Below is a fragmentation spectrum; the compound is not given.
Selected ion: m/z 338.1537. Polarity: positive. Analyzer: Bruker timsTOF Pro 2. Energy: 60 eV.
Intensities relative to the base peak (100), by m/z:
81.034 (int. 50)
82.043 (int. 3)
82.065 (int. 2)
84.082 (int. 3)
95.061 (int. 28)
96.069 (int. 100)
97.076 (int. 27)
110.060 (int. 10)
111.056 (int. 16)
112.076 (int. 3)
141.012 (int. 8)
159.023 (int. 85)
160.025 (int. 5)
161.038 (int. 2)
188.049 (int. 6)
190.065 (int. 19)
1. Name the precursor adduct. [M+H]+
2. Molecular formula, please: C16H23N3O3S
3. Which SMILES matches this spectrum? Cc1nn(C2CCCC2)c(C)c1S(=O)(=O)N(C)Cc1ccco1
